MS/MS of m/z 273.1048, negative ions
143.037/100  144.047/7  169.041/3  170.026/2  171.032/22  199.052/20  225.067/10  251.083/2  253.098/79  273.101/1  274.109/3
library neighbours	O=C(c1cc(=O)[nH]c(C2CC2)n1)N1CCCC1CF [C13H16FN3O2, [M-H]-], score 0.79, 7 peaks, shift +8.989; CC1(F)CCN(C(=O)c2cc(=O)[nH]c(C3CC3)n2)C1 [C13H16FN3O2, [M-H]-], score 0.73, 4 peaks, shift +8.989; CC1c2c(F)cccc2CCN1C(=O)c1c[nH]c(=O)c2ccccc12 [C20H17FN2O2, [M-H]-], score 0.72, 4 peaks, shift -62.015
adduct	[M-H]-
formula	C15H15FN2O2
fragments	253.098 C15H13N2O2-; 171.032 C10H5NO2-; 143.037 C9H5NO-
smiles	O=C(c1c[nH]c(=O)c2ccccc12)N1CCCC(F)C1
name	4-(3-fluoropiperidine-1-carbonyl)-1,2-dihydroisoquinolin-1-one
instrument	Bruker timsTOF Pro 2
collision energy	40 eV
ccs	173.9
